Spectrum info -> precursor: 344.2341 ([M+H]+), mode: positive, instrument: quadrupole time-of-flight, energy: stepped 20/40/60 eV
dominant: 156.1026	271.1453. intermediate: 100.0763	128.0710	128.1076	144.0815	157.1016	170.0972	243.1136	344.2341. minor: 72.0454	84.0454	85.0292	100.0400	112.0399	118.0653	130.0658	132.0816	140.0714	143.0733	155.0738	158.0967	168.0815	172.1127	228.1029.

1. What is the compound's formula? C20H29N3O2
2. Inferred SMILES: c1ccc2c(c1)CC1CN(C(=O)CCC(=O)N(CC)CC)CCCN21
